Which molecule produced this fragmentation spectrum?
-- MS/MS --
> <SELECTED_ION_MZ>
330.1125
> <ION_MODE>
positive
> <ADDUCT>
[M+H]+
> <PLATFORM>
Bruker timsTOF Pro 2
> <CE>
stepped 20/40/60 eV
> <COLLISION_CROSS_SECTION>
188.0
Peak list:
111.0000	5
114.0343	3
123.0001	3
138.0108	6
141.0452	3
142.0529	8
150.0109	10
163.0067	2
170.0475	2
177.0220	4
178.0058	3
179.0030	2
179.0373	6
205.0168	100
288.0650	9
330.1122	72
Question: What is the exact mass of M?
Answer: 329.1043
Question: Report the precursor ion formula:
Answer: C16H17ClN5O+
Question: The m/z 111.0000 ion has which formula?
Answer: C6H4Cl+
Question: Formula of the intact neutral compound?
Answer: C16H16ClN5O
Question: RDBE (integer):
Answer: 11
Question: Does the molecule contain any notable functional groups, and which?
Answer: amide, benzene ring, pyrazole, aryl chloride
Question: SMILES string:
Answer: CCCn1cc(NC(=O)c2cnn(-c3ccccc3Cl)c2)cn1
Question: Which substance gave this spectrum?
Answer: 1-(2-chlorophenyl)-N-(1-propyl-1H-pyrazol-4-yl)-1H-pyrazole-4-carboxamide
